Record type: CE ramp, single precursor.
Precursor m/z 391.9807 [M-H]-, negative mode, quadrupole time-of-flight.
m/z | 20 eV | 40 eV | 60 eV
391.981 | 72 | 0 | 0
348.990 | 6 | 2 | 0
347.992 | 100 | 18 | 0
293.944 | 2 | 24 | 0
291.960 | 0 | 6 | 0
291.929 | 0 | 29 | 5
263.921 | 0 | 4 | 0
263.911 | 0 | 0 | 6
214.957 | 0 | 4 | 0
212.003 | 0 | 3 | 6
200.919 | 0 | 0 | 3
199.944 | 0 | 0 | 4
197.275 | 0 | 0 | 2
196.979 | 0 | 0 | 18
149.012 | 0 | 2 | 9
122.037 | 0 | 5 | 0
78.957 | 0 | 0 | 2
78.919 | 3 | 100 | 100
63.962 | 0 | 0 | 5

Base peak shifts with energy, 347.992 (C12H15BrNO4S-) first, then 78.919 (Br-) at the top of the ramp.
FORMULA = C13H16BrNO6S
SMILES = COc1cc(Br)c(S(=O)(=O)N2CCC(C(=O)O)C2)cc1OC
